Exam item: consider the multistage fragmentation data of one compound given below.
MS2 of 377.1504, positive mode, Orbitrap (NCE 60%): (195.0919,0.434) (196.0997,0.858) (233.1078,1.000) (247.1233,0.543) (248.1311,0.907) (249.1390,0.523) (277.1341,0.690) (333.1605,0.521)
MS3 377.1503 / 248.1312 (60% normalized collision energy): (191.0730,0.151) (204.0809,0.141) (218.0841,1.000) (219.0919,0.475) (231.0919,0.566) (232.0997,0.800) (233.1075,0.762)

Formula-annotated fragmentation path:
C22H21N2O4+, minus C5H5O4 gives C17H16N2+
Adduct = [M+H]+
Formula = C22H20N2O4
Smiles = CCc1c2c(nc3ccccc13)-c1cc3c(c(=O)n1C2)COC(=O)C3(O)CC
Name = 7-Ethylcamptothecin
